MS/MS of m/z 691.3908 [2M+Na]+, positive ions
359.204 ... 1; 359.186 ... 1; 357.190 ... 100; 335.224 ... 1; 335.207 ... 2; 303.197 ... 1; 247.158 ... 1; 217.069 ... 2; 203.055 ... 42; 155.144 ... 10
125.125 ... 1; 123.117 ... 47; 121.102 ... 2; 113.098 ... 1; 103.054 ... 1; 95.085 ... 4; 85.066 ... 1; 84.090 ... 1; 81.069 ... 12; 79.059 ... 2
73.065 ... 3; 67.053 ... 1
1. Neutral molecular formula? C17H26N4O3
2. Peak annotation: 357.190 C17H26N4NaO3+, 123.117 C9H15+, 81.069 C6H9+
3. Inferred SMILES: C(#N)c1c(NC2C(C)C(OC)C2(CC)CC)n(C)c(=O)n(C)c1=O
4. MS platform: Bruker timsTOF Pro 2
5. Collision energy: 60 eV
6. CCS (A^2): 281.0
